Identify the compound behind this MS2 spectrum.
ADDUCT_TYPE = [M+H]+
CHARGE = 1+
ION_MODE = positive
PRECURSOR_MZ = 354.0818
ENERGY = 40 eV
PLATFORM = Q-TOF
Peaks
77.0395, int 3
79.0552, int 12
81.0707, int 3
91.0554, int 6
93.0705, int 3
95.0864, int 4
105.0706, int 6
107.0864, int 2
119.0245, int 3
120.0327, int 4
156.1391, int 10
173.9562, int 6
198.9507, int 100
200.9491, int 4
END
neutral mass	353.0739
precursor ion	C15H21BrN3O2+
fragments	198.9507 C6H4BrN2O+, 156.1391 C9H18NO+, 120.0327 C6H4N2O+, 105.0706 C8H9+, 95.0864 C7H11+, 93.0705 C7H9+, 91.0554 C7H7+, 79.0552 C6H7+
formula	C15H20BrN3O2
rdbe	7
groups	methoxy, urea, pyridine, aryl bromide
smiles	COCC1(C2CCC2)CN(C(=O)Nc2ccncc2Br)C1
name	N-(3-bromopyridin-4-yl)-3-cyclobutyl-3-(methoxymethyl)azetidine-1-carboxamide
